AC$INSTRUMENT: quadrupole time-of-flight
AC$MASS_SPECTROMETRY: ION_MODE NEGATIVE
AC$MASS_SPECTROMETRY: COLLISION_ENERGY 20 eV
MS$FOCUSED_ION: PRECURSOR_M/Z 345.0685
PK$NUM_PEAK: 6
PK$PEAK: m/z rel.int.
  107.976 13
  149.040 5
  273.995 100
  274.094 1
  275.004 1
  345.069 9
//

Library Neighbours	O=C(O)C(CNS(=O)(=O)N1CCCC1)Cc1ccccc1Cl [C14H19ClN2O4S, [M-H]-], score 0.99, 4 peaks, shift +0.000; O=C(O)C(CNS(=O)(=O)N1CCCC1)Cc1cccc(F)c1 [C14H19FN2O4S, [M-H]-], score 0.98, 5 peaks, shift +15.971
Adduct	[M-H]-
Neutral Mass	346.0754
Formula	C14H19ClN2O4S
Fragments	273.995 C10H9ClNO4S-
Smiles	O=C(O)C(CNS(=O)(=O)N1CCCC1)Cc1ccc(Cl)cc1
Name	2-[(4-chlorophenyl)methyl]-3-[(pyrrolidine-1-sulfonyl)amino]propanoic acid
